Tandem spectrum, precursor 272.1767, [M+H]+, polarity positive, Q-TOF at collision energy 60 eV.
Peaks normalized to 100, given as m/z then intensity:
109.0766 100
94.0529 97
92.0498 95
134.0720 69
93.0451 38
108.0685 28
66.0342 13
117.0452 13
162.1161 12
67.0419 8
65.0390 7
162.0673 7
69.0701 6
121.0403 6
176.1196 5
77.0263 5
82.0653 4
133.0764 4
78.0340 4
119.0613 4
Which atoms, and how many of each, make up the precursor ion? C16H22N3O+
Write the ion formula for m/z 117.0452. C7H5N2+
Assigned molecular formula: C16H21N3O
Total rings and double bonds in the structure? 8
Substructures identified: amide; pyridine; pyrrolidine
What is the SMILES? O=C(c1ccnc(NC2CCCC2)c1)N1CC2CC1C2
